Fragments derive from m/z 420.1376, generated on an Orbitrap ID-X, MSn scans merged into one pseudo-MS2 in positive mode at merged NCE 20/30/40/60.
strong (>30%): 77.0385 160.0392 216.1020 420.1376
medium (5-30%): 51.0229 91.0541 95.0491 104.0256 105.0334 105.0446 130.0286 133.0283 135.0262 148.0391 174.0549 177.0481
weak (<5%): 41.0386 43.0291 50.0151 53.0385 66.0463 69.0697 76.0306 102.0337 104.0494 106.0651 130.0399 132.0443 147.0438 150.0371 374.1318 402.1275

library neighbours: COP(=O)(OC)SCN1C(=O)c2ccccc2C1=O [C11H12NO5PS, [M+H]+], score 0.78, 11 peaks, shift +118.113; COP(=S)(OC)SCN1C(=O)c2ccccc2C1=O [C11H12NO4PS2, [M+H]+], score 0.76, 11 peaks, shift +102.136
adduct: [M+H]+
formula: C23H21N3O3S
diagnostic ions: 105.0334 = benzoyl, 77.0385 = phenyl
groups: amide, imide, benzene ring, thiazole
name: 2-(1,3-dioxo-1,3-dihydro-2H-isoindol-2-yl)-4-methyl-N-(4-phenyl-1,3-thiazol-2-yl)pentanamide
smiles: CC(C)CC(C(=O)Nc1nc(-c2ccccc2)cs1)N1C(=O)c2ccccc2C1=O
